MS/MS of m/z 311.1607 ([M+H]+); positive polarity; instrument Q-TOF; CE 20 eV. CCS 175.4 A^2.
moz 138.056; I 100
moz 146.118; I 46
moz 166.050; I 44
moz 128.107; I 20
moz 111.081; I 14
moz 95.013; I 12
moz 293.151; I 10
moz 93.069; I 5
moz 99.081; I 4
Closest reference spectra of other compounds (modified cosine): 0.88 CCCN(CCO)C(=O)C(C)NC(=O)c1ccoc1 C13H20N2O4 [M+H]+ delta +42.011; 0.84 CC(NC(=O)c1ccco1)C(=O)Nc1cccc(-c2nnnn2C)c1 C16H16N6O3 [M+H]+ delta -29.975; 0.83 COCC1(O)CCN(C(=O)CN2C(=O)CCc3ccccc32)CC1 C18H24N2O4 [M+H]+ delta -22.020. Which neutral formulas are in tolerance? C15H22N2O5 (+1.8 ppm), C12H23FN2O6 (-1.9 ppm), C15H31ClS2 (-6.9 ppm); 30 CHNOPSFCl formulas within 10 ppm. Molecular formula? C15H22N2O5. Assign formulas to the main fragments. 166.050 C8H8NO3+; 146.118 C7H16NO2+; 138.056 C7H8NO2+; 128.107 C7H14NO+; 111.081 C7H11O+. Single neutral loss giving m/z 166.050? C7H15NO2. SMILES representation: CC(C)CC(CNC(=O)C(C)NC(=O)c1ccco1)C(=O)O.
